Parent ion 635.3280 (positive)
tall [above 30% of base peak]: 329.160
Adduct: [2M+Na]+
Formula: C15H22N4O3
Fragments: 329.160 C15H22N4NaO3+
Instrument: Bruker timsTOF Pro 2
Collision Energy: 20/40/60 eV combined
Ccs: 272.3
